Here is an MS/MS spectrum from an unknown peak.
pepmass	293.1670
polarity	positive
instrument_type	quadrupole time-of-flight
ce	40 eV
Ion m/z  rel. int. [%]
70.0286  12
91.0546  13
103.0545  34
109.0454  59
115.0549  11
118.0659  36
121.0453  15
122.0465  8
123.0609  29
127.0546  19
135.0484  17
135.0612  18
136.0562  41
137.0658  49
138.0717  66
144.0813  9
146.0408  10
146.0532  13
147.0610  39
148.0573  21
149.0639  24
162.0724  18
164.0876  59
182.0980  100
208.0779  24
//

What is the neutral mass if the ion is [M+H]+? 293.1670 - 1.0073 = 292.1597 Da.
Mass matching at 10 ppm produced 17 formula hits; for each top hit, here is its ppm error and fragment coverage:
C9H21FN8S +1.1 ppm, 29%
C16H21FN2O2 +3.5 ppm, 90%
C9H18F2N8O +8.8 ppm, 64%
C11H19F3N6 -8.9 ppm, 30%
C11H24N4O3S +9.6 ppm, 43%
On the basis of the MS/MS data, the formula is C16H21FN2O2 (+3.5 ppm; 7 rings and double bonds).
Breaking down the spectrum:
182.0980 C10H13FNO+, loss of C6H9NO
164.0876 C10H11FN+, loss of C6H11NO2
138.0717 C8H9FN+, loss of C8H13NO2
137.0658 C8H8FN+, loss of C8H14NO2
109.0454 C7H6F+, loss of C9H16N2O2; fluorobenzyl
Best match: O=C(NCCC1CC1)N1CCOC(c2cccc(F)c2)C1 [C16H21FN2O2]
